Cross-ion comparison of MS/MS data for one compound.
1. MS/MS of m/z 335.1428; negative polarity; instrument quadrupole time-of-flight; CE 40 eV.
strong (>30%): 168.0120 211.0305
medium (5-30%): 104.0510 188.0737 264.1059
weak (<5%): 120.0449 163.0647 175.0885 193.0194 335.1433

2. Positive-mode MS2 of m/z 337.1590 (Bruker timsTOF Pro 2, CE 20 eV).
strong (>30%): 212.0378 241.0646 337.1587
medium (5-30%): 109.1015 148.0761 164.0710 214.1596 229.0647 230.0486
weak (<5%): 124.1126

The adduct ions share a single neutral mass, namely 336.1501 from 335.1428 as [M-H]-; 336.1517 from 337.1590 as [M+H]+.
{"formula": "C17H24N2O3S", "fragments": "from the [M-H]- precursor, 264.1059 C14H18NO2S-; 188.0737 C8H14NO2S-; 168.0120 C7H6NO2S-; 104.0510 C7H6N-", "smiles": "CC(=O)NCc1ccc(S(=O)(=O)N2CC3(CCCCC3)C2)cc1"}
